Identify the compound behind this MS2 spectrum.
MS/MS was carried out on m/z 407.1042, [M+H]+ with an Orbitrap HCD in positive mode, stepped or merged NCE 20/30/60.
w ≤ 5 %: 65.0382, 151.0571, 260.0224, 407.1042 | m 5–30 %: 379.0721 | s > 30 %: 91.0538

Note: [M+H]+ assumed; M = 407.1042 - 1.0073 = 406.0969 Da.
Taking C20H17F3N2O2S from the 107 candidates at 5 ppm (+1.6 ppm error, RDBE 12).
Fragment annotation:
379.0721 C18H14F3N2O2S+, loss of ethylene (C2H4)
260.0224 C10H7F3N2OS+, loss of C10H11O
91.0538 C7H7+, loss of C13H11F3N2O2S; benzyl/tropylium
65.0382 C5H5+, loss of C15H13F3N2O2S
Best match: BETP (C20H17F3N2O2S), SMILES CC[S+]([O-])c1nc(-c2cccc(OCc3ccccc3)c2)cc(C(F)(F)F)n1
